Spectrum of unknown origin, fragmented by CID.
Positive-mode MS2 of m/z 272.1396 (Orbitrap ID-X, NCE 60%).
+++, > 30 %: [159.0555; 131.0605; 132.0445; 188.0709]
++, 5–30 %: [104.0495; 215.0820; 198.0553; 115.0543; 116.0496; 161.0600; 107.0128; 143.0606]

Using [M+H]+, the arithmetic 272.1396 - 1.0073 gives 271.1323 Da for M.
Of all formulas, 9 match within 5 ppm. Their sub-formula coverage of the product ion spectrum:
C7H19ClFN7O -0.1 ppm, 48%
C15H17N3O2 +0.9 ppm, 100%
C8H17N9S -1.6 ppm, 31%
C12H18FN3O3 -3.3 ppm, 9%
C10H18ClN7 +4.1 ppm, 6%
Preferred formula C15H17N3O2 -- +0.9 ppm, RDBE 9, strongest fragment support.
Assign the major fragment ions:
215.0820 C12H11N2O2+, loss of C3H7N
198.0553 C12H8NO2+, loss of C3H10N2
159.0555 C9H7N2O+, loss of C6H11NO
143.0606 C9H7N2+, loss of C6H11NO2
131.0605 C8H7N2+, loss of C7H11NO2
107.0128 C6H3O2+, loss of C9H15N3
Annotated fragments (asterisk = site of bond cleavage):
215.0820 *Cc1cn[nH]c1-c1ccc2c(c1)OCCO2
Identified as c1cc2c(cc1-c1[nH]ncc1CNC1CC1)OCCO2 (molecular formula C15H17N3O2).
